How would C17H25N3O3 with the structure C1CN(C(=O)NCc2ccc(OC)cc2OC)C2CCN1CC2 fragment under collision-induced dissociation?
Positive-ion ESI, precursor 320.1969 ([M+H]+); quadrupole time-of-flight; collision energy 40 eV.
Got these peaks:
72.081[19] "C4H10N+"
77.039[3] "C6H5+"
82.066[7] "C5H8N+"
84.081[27] "C5H10N+"
91.055[8] "C7H7+"
98.097[3] "C6H12N+"
99.092[3] "C5H11N2+"
121.065[45] "C8H9O+"
127.123[5] "C7H15N2+"
151.076[100] "C9H11O2+"
